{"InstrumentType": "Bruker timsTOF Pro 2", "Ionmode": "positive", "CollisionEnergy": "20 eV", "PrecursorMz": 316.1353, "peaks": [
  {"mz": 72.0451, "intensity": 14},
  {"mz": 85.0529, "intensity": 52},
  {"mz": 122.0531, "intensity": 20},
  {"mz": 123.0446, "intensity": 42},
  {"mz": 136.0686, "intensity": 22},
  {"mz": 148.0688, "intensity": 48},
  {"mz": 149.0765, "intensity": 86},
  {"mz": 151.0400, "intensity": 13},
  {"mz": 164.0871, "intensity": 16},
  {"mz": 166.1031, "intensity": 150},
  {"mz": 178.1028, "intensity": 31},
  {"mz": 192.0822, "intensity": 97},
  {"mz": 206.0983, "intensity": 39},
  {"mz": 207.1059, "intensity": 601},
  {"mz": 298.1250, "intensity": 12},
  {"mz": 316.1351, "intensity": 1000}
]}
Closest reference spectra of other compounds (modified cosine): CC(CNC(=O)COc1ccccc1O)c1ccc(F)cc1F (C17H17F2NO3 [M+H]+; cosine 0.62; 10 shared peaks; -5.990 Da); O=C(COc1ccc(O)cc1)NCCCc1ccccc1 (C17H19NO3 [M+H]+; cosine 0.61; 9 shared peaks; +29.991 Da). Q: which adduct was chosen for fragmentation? [M+H]+. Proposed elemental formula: C18H18FNO3. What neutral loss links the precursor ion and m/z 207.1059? C6H5O2. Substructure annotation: amide; phenol; benzene ring; pyrrolidine; aryl fluoride. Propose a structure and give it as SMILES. O=C(COc1ccccc1O)N1CCC(c2ccc(F)cc2)C1.
